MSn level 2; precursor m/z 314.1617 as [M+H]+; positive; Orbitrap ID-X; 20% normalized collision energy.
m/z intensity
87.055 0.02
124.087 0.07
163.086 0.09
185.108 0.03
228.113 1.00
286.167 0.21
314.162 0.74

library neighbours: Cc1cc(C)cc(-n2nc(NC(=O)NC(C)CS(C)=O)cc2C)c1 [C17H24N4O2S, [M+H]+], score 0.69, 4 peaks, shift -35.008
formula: C16H19N5O2
smiles: Cn1nccc1-c1ccc(CCNC(=O)N2CCNC2=O)cc1
name: N-{2-[4-(1-methyl-1H-pyrazol-5-yl)phenyl]ethyl}-2-oxoimidazolidine-1-carboxamide
